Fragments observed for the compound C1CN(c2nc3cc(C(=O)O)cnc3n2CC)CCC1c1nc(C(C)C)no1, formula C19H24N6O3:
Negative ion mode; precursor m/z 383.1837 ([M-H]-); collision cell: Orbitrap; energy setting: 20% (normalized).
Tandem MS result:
|ProductMz|relative abundance|Annotation|
|---|---|---|
|296.1377|18||
|339.1928|58|C18H23N6O-|
|345.1018|24||
|383.1829|100|C19H23N6O3-|
